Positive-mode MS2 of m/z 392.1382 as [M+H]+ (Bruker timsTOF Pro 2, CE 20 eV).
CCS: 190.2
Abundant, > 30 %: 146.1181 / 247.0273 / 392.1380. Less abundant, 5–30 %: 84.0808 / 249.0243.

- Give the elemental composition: C19H22ClN3O4
- Assign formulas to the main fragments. 247.0273 C12H8ClN2O2+, 146.1181 C7H16NO2+, 84.0808 C5H10N+
- Notes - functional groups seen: alcohol, urea, benzene ring, pyridine, piperidine, aryl chloride
- SMILES: N(C(=O)N1CCCC(OCCO)C1)c1ccnc(Oc2ccccc2Cl)c1
